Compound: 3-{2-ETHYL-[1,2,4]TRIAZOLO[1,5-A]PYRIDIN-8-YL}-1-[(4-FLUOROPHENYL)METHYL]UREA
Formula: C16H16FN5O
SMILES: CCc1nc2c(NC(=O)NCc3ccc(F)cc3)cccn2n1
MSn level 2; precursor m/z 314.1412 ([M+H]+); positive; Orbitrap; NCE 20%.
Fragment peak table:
strong (>30%): 109.045 [C7H6F+] 189.077 [C9H9N4O+] 314.141 [C16H17FN5O+]
medium (5-30%): 163.098 [C8H11N4+] 271.136
weak (<5%): 221.074
